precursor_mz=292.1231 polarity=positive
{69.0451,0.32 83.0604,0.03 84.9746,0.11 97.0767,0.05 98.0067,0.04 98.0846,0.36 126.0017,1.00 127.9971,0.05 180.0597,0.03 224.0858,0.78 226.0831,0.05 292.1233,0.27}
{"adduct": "[M+H]+", "formula": "C13H17N5OS", "fragments": "224.0858 C10H14N3OS+; 126.0017 C5H4NOS+; 98.0846 C5H10N2+", "groups": "amide; tertiary amine; piperazine; imidazole", "smiles": "Cc1nscc1C(=O)N1CCN(C)C(c2ncc[nH]2)C1", "instrument": "Bruker timsTOF Pro 2", "collision_energy": "20/40/60 eV combined", "ccs": "163.6"}
